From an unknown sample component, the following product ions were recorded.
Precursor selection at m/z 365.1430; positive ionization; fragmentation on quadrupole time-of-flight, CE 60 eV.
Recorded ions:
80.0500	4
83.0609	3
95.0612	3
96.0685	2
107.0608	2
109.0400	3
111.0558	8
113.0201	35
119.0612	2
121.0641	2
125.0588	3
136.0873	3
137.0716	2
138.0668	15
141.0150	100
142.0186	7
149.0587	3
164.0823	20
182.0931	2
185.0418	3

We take [M+H]+, so the intact neutral weighs 365.1430 - 1.0073 = 364.1357 Da.
97 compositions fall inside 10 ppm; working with C17H18F2N4O3 (+2.8 ppm; RDBE 10).
The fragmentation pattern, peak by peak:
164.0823 C8H10N3O+, loss of C9H9F2NO2
141.0150 C7H3F2O+, loss of C10H16N4O2
113.0201 C6H3F2+, loss of C11H16N4O3
111.0558 C5H7N2O+, loss of C12H12F2N2O2
83.0609 C4H7N2+, loss of C13H12F2N2O3
80.0500 C5H6N+, loss of C12H13F2N3O3
Interpreted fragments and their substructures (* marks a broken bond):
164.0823 *CC(*)CNc1nccn(C)c1=O
141.0150 *C(=O)c1cccc(F)c1F
113.0201 *c1cccc(F)c1F
111.0558 *c1nccn(C)c1=O
It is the C17H18F2N4O3 compound drawn as Cn1ccnc(NCC2CN(C(=O)c3cccc(F)c3F)CCO2)c1=O.
